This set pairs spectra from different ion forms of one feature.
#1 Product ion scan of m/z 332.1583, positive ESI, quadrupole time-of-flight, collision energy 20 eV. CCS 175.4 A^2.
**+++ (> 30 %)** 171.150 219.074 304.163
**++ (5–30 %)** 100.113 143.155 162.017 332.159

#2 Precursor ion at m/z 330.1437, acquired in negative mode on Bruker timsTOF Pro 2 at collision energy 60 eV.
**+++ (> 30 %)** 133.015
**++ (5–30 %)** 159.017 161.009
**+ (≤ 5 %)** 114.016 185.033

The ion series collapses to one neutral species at 331.1510 from 332.1583 as [M+H]+, 331.1510 from 330.1437 as [M-H]-.
Q: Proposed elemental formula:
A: C15H20F3N3O2
Q: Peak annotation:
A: from the [M+H]+ precursor, 304.163 C14H21F3N3O+; 219.074 C9H10F3N2O+; 171.150 C9H19N2O+; 162.017 C6H3F3NO+; 143.155 C8H19N2+
Q: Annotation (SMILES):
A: CC(C)CC1C(=O)NCCCN1C(=O)c1c[nH]c(C(F)(F)F)c1
